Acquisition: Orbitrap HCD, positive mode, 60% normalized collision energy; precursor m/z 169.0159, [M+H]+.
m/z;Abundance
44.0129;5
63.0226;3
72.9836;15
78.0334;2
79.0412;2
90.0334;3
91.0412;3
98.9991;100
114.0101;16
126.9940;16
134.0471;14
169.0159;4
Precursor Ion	C7H6ClN2O+
Neutral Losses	Cl (a chlorine radical) to 134.0471
Formula	C7H5ClN2O
Groups	aniline nitrogen; benzene ring; aryl chloride
Smiles	Nc1nc2cc(Cl)ccc2o1
Name	Zoxazolamine
